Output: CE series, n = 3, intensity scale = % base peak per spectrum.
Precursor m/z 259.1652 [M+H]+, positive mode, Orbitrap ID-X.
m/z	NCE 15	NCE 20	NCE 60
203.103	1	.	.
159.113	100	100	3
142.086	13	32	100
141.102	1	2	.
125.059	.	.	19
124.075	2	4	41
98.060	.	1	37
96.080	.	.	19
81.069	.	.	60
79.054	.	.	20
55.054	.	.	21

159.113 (C7H15N2O2+) dominates at low energy and 142.086 (C7H12NO2+) at high energy.
fragments: 159.113 C7H15N2O2+, 142.086 C7H12NO2+, 125.059 C7H9O2+, 124.075 C7H10NO+, 98.060 C5H8NO+, 96.080 C6H10N+, 81.069 C6H9+, 79.054 C6H7+
formula: C12H22N2O4
smiles: CC(C)(C)OC(=O)NC(CO)CC1CCNC1=O
